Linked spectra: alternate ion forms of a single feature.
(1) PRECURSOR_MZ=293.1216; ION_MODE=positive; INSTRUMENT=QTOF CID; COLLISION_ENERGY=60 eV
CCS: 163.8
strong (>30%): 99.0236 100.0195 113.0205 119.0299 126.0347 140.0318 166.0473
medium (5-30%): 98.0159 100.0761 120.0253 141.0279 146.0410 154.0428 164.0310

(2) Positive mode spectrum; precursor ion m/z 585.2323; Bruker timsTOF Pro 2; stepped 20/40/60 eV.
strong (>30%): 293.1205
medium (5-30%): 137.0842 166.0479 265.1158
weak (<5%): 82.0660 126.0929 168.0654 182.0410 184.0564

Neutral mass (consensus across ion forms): 292.1143 from 293.1216 as [M+H]+; 292.1125 from 585.2323 as [2M+H]+
Elemental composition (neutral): C14H14F2N4O. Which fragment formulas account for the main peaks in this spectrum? from the [M+H]+ precursor, 113.0205 C6H3F2+; 100.0761 C5H10NO+. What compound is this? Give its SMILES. O=C1CCCCN1Cc1cn(-c2cccc(F)c2F)nn1.
